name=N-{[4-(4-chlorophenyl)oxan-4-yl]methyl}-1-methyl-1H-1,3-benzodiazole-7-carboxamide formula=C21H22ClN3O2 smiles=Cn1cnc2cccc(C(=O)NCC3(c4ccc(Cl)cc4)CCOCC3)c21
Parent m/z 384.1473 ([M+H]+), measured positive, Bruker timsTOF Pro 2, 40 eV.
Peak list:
# peak_mz,I(rel),ion
131.0607,0.116,C8H7N2+
132.0684,0.627,C8H8N2+
145.0401,0.032,C8H5N2O+
146.0831,0.159,
159.0559,0.182,C9H7N2O+
176.0823,0.027,C9H10N3O+
188.0822,0.148,C10H10N3O+
384.1477,1.000,C21H23ClN3O2+
Collision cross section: 192.0
